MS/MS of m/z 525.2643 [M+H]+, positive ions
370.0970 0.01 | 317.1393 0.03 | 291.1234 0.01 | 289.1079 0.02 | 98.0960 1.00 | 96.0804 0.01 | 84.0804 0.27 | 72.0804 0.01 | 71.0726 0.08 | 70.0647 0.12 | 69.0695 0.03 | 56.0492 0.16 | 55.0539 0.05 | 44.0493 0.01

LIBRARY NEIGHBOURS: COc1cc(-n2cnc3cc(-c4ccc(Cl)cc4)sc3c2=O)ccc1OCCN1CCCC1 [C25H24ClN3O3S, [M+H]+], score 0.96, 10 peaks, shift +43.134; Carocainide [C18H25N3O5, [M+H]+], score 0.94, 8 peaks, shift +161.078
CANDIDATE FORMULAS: C27H36N6O3S (+0.1 ppm), C29H39F3O3S (-0.3 ppm), C16H39ClF2N10O3S (-2.6 ppm), C25H41N4O4PS (-3.0 ppm), C23H38F2N2O9 (+4.7 ppm); 148 CHNOPSFCl formulas within 5 ppm
FORMULA: C27H36N6O3S
DIAGNOSTIC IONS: 70.0647 = pyrrolinium (proline/pyrrolidine immonium)
CLASS: Benzenesulfonamides
NAME: Fedratinib
SMILES: N1(CCOc2ccc(Nc3ncc(C)c(Nc4cccc(S(=O)(=O)NC(C)(C)C)c4)n3)cc2)CCCC1
INSTRUMENT: Orbitrap ID-X
COLLISION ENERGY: NCE 60%
